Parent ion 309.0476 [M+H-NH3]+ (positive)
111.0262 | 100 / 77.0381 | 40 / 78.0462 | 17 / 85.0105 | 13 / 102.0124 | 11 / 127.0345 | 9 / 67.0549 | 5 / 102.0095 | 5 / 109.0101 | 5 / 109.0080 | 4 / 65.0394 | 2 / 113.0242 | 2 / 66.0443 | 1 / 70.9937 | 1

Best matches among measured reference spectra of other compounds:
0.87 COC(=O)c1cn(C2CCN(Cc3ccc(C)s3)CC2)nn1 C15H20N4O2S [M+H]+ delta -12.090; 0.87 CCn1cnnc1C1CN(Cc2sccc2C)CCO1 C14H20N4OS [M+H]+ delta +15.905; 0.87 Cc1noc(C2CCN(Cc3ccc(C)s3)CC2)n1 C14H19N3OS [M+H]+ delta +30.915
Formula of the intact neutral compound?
C12H15N5O2S2
Major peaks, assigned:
111.0262 C6H7S+, 102.0124 C2H4N3S+, 85.0105 C4H5S+
Library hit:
[3-({4-[2-(thiophen-2-yl)ethyl]-4H-1,2,4-triazol-3-yl}sulfanyl)propanoyl]urea
Top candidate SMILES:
C(CC(=O)NC(N)=O)Sc1nncn1CCc1cccs1
MS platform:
Bruker timsTOF Pro 2
Which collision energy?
60 eV
Collision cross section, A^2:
160.6
